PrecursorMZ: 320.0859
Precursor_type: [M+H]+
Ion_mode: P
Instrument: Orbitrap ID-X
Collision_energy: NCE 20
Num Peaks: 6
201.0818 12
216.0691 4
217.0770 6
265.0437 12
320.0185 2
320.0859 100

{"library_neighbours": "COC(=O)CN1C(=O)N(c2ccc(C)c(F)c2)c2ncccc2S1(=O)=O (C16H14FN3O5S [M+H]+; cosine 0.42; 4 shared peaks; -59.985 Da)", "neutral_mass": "319.0791", "formula": "C15H14FN3O2S", "fragments": "265.0437 C12H10FN2O2S+; 201.0818 C12H10FN2+", "smiles": "CCC1=NS(=O)(=O)c2cccnc2N1c1ccc(F)c(C)c1", "name": "3-ETHYL-4-(4-FLUORO-3-METHYLPHENYL)-4H-PYRIDO[2,3-E][1,2,4]THIADIAZINE 1,1-DIOXIDE"}
